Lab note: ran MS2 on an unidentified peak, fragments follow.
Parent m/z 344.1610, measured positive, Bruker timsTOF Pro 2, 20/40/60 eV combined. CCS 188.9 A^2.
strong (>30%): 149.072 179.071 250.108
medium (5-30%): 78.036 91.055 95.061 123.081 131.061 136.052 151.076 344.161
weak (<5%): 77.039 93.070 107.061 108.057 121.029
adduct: [M+H]+
neutral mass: 343.1532
precursor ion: C18H22N3O4+
fragments: 250.108 C13H16NO4+; 179.071 C10H11O3+; 151.076 C9H11O2+; 149.072 C8H9N2O+; 131.061 C8H7N2+; 123.081 C8H11O+; 95.061 C5H7N2+; 91.055 C7H7+
diagnostic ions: 77.039 = phenyl
formula: C18H21N3O4
rdbe: 10
groups: amide, methoxy, benzene ring, pyridine
smiles: COc1cc(C(=O)NCCC(=O)Nc2ccccn2)cc(OC)c1C
